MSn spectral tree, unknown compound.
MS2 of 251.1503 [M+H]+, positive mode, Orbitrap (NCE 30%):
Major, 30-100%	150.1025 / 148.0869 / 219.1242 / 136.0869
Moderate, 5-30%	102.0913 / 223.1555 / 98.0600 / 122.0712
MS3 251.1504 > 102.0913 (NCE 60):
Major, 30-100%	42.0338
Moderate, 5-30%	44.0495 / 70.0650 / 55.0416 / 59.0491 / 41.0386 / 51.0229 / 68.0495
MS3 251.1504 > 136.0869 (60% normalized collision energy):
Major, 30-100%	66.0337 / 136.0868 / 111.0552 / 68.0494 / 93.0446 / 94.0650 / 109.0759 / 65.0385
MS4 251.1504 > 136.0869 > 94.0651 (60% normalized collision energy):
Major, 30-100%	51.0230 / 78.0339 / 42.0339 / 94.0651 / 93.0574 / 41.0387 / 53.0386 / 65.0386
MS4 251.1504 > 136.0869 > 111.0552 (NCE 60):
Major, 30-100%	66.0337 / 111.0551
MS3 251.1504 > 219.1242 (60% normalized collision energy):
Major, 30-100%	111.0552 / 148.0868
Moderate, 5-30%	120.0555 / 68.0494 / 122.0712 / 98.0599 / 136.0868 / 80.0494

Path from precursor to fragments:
C12H19N4O2+ -(C7H7N3O)-> C5H12NO+
C12H19N4O2+ -(C5H9NO2)-> C7H10N3+ -(CH2N2)-> C6H8N+
C12H19N4O2+ -(CH4O)-> C11H15N4O+
- Neutral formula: C12H18N4O2
- In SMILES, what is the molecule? COCCN1CCN(c2nccc(C)n2)CC1=O
